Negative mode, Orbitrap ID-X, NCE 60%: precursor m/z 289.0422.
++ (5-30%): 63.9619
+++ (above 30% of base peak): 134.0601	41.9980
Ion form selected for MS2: [M+Cl]-. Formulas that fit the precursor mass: C11H11F5O (-0.8 ppm), C11H14N2O3S (+1.1 ppm), C12H7FN6 (+4.6 ppm); 13 CHNOPSFCl formulas within 5 ppm. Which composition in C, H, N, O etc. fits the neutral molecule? C11H14N2O3S. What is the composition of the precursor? C11H14ClN2O3S-. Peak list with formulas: 63.9619 O2S-, 41.9980 CNO-. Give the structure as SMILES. O=S(=O)(NC1CC1)c1ccc(C)c(C(N)=O)c1.
